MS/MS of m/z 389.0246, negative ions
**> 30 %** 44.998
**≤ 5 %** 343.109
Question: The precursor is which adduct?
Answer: [M+HCOO]-
Question: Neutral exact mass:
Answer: 344.0265
Question: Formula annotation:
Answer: C13H14Cl2N4OS
Question: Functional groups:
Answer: amide; thioether; benzene ring; aryl chloride
Question: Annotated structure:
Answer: CCn1c(SCC(=O)NC)nnc1-c1ccc(Cl)cc1Cl
Question: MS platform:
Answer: Orbitrap ID-X
Question: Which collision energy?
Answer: NCE 15/20/60 merged
